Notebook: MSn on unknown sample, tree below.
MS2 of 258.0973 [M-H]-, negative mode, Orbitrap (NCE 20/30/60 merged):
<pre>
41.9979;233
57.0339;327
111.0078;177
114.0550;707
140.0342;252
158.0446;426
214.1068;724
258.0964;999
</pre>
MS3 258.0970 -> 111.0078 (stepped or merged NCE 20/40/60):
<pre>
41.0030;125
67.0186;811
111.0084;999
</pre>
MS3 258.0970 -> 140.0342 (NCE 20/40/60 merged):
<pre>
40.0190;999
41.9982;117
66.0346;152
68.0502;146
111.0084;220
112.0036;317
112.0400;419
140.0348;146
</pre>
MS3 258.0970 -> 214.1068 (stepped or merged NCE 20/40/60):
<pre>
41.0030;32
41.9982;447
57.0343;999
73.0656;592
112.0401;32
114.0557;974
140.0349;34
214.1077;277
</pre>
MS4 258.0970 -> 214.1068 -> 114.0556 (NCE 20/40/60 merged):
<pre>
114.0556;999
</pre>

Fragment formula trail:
C11H16NO6- -(C6H13NO3)-> C5H3O3-
C11H16NO6- -(CO2)-> C10H16NO4- -(C5H8O2)-> C5H8NO2-
formula	C11H17NO6
smiles	CC(C)(C)OC(=O)N1CCC(C(=O)O)C1C(=O)O
